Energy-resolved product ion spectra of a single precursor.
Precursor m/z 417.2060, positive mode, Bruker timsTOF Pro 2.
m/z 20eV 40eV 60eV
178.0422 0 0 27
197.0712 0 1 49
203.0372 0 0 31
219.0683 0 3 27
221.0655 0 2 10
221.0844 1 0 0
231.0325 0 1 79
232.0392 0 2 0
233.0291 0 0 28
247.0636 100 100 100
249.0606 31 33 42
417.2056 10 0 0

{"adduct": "[M+H]+", "fragments": "247.0636 C13H12ClN2O+; 231.0325 C12H8ClN2O+; 219.0683 C12H12ClN2+; 203.0372 C11H8ClN2+; 197.0712 C12H9N2O+", "formula": "C22H29ClN4O2", "smiles": "CC(C)C(=O)N1CCC(NC(=O)c2cnn(-c3cccc(Cl)c3)c2C(C)C)CC1"}
